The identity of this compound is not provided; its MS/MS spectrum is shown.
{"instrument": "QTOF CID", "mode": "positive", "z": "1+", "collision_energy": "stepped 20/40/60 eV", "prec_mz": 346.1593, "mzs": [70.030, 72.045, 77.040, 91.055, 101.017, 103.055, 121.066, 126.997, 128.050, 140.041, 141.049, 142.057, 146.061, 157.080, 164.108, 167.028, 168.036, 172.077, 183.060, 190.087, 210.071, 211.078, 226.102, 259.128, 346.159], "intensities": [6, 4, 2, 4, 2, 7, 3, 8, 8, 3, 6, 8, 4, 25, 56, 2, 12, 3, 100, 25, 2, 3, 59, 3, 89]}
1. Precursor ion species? [M+H]+
2. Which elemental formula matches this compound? C18H23N3O2S
3. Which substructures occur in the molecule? urea, benzene ring, morpholine, thiazole
4. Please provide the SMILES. c1ccc(C2COCCN2C(=O)Nc2ncc(C(C)(C)C)s2)cc1
5. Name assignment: N-(5-tert-butyl-1,3-thiazol-2-yl)-3-phenylmorpholine-4-carboxamide
